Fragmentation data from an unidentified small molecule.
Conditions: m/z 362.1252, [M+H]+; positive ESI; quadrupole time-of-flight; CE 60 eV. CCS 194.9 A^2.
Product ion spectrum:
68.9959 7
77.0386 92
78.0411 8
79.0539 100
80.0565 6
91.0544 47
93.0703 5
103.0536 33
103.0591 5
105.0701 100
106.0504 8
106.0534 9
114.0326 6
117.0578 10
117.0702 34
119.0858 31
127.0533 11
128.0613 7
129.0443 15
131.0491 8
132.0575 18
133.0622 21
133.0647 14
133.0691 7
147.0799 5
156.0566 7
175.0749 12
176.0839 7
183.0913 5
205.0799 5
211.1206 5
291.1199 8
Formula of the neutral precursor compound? C19H15N5O3. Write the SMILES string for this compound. Cc1ccc2c(=O)cc(C(=O)Nc3ccc(-n4ncnn4)cc3)oc2c1C.
